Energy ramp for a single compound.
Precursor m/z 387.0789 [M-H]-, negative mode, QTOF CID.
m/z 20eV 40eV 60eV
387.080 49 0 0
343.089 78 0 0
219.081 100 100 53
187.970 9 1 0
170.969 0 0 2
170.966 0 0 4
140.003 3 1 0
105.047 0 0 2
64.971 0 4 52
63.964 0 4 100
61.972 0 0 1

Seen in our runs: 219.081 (C8H15N2O3S-) tops the low-energy scan, 63.964 (O2S-) tops the high-energy scan.
1. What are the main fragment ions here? 343.089 C15H20ClN2O3S-, 219.081 C8H15N2O3S-, 64.971 HO2S-, 63.964 O2S-
2. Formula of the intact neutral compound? C16H21ClN2O5S
3. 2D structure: Cc1c(C(=O)O)cc(Cl)cc1S(=O)(=O)N1CCC2OCCN(C)C2C1
4. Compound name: 5-chloro-2-methyl-3-({4-methyl-octahydro-2H-pyrido[4,3-b][1,4]oxazin-6-yl}sulfonyl)benzoic acid
